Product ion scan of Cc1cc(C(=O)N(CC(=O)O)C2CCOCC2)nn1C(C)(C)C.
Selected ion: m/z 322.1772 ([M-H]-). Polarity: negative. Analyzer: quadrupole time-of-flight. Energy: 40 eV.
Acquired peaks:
[230.167:13] C14H20N3-
[204.113:4] C11H14N3O-
[194.130:61] C10H16N3O-
[193.135:5]
[192.115:7] C10H14N3O-
[179.120:6] C10H15N2O-
[138.067:16] C6H8N3O-
[137.109:100] C8H13N2-
[137.059:13]
[121.078:99] C7H9N2-
[81.046:58] C4H5N2-
[80.051:32] C5H6N-
